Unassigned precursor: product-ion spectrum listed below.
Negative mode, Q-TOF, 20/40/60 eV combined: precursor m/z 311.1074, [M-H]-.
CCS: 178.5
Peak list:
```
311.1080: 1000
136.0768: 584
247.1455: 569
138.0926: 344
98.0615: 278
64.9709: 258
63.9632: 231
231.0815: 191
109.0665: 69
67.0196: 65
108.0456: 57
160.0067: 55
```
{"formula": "C14H20N2O4S", "smiles": "CC1CC1C(=O)N1CC(CS(=O)(=O)NCc2ccco2)C1"}
